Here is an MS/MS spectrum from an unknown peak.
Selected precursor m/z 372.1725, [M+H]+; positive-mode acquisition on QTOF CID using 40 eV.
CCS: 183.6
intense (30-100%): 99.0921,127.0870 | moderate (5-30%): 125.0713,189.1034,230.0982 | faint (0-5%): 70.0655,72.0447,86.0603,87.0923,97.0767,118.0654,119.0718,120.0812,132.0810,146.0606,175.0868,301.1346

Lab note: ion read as [M+H]+, so M = 372.1725 - 1.0073 = 371.1652 Da.
How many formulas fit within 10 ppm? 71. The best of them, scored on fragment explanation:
C20H22FN3O3 +1.9 ppm, 100%
C16H21N9S +3.1 ppm, 100%
C12H21N9O5 -3.6 ppm, 100%
C23H21N3O2 +5.0 ppm, 100%
Fragments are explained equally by C20H22FN3O3 and C16H21N9S; identified formula C20H22FN3O3 (+1.9 ppm, RDBE 11).
Observed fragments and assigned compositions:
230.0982 C14H13FNO+, loss of C6H10N2O2
175.0868 C10H11N2O+, loss of C10H12FNO2
146.0606 C9H8NO+, loss of C11H15FN2O2
127.0870 C6H11N2O+, loss of C14H12FNO2
125.0713 C6H9N2O+, loss of C14H14FNO2
120.0812 C8H10N+, loss of C12H13FN2O3
99.0921 C5H11N2+, loss of C15H12FNO3
97.0767 C5H9N2+, loss of C15H14FNO3
72.0447 C3H6NO+, loss of C17H17FN2O2
Observed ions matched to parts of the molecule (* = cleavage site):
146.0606 *CC(=O)Nc1cccc(C*)c1
127.0870 *CN1CCN(C)C(=O)C1
125.0713 *CN1CCN(C)C(=O)C1
Spectrum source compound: CN1CCN(CC(=O)Nc2cccc(COc3cccc(F)c3)c2)CC1=O, C20H22FN3O3.
